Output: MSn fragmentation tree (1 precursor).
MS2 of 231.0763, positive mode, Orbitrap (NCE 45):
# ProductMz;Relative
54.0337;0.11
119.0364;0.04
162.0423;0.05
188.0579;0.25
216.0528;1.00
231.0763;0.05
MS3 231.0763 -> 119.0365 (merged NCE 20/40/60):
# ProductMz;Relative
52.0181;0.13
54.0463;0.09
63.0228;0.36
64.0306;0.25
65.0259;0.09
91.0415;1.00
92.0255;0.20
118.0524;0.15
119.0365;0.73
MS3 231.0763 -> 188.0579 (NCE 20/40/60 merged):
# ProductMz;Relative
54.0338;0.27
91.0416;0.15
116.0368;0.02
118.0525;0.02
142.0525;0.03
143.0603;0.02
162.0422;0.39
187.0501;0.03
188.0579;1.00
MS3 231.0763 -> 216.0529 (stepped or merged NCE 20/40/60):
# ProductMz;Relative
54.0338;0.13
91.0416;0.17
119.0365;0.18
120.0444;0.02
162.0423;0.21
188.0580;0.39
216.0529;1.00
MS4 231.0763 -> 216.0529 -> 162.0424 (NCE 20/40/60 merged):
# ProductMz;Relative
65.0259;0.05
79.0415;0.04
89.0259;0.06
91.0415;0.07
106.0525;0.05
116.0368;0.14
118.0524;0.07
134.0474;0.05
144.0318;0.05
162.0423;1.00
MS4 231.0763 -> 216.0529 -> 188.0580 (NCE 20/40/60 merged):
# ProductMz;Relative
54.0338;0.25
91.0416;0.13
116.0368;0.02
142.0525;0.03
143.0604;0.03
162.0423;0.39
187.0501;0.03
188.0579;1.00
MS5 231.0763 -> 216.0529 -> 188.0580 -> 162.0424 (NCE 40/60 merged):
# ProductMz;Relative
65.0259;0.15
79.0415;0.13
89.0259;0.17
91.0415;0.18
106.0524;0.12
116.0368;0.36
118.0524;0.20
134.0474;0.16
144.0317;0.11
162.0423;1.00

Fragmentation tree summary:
C12H11N2O3+ -(C2H3O)-> C10H8N2O2+
C12H11N2O3+ -(CH3)-> C11H8N2O3+ -(C3H2O)-> C8H6N2O2+
C12H11N2O3+ -(CH3)-> C11H8N2O3+ -(CO)-> C10H8N2O2+ -(C2H2)-> C8H6N2O2+
ADDUCT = [M+H]+
FORMULA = C12H10N2O3
SMILES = COc1ccccc1-c1ncc(C(=O)O)cn1
